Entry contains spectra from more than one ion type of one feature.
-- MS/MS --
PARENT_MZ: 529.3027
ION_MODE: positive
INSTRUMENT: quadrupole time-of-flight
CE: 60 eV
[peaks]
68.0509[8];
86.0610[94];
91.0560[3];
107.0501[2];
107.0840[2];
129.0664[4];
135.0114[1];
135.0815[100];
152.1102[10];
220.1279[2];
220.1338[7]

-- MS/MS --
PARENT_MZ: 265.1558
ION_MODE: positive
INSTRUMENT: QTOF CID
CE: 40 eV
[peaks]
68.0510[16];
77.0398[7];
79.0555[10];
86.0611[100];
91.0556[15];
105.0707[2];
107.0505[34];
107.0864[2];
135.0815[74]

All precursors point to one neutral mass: 264.1477 from 529.3027 as [2M+H]+; 264.1485 from 265.1558 as [M+H]+.
Q: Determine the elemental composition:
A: C14H20N2O3
Q: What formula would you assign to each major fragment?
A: from the [2M+H]+ precursor, 220.1338 C13H18NO2+; 135.0815 C9H11O+; 129.0664 C5H9N2O2+; 86.0610 C4H8NO+; 68.0509 C4H6N+
Q: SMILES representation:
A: CCOc1cccc(CNC(=O)C2CC(O)CN2)c1
Q: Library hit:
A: N-[(3-ethoxyphenyl)methyl]-4-hydroxypyrrolidine-2-carboxamide
